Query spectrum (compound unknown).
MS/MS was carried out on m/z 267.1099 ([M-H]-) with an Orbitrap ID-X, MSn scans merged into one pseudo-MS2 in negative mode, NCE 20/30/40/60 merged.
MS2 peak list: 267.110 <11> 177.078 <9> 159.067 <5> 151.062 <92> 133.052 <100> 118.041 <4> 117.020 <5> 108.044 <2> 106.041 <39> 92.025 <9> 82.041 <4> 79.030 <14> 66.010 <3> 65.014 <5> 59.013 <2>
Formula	C11H16N4O4
Smiles	OCC1OC(n2cnc3c2NC=NCC3O)CC1O
Name	pentostatin
Main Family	Streptomycetaceae
